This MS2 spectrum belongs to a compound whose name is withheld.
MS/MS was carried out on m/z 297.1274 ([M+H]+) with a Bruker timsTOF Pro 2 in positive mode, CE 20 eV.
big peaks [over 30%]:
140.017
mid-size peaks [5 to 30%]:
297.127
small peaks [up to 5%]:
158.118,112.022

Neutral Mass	296.1195
Precursor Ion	C14H21N2O3S+
Fragments	158.118 C8H16NO2+; 140.017 C6H6NOS+
Formula	C14H20N2O3S
Rdbe	6
Groups	carboxylic acid; amide; piperidine; thiazole
Smiles	O=C(O)CCC1CCCCN1C(=O)CCc1nccs1
Name	3-{1-[3-(1,3-thiazol-2-yl)propanoyl]piperidin-2-yl}propanoic acid
